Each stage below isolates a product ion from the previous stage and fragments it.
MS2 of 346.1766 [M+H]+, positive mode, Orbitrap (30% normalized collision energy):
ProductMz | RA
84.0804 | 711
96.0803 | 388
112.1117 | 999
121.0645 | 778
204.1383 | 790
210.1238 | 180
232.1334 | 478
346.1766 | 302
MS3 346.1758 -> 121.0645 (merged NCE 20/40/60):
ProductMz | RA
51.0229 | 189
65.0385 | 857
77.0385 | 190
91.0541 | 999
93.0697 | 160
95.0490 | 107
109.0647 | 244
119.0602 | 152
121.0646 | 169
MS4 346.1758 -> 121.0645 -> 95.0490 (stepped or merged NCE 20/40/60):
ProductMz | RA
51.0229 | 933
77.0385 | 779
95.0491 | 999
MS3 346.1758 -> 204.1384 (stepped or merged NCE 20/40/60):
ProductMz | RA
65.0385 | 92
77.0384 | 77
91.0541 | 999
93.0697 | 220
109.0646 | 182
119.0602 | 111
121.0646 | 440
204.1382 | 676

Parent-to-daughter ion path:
C18H24N3O4+ -(C10H15N3O3)-> C8H9O+ -(C2H2)-> C6H7O+
C18H24N3O4+ -(C5H6N2O3)-> C13H18NO+
Question: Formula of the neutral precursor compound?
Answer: C18H23N3O4
Question: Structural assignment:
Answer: Cc1cccc(OCC(=O)N2CCCC(OCc3nc(C)no3)C2)c1
Question: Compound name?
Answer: 1-{3-[(3-METHYL-1,2,4-OXADIAZOL-5-YL)METHOXY]PIPERIDIN-1-YL}-2-(3-METHYLPHENOXY)ETHAN-1-ONE
